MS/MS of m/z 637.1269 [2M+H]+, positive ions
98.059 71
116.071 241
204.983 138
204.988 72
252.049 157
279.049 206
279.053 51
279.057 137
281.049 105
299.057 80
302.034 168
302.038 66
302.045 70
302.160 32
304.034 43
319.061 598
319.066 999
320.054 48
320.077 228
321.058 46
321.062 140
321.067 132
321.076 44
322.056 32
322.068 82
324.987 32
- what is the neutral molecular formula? C13H13ClF2N2O3
- Proposed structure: C1(NC(=O)c2cc(Cl)ccc2OC(F)F)CCC(=O)NC1
- MS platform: Bruker timsTOF Pro 2
- Which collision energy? 40 eV
- CCS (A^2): 223.0
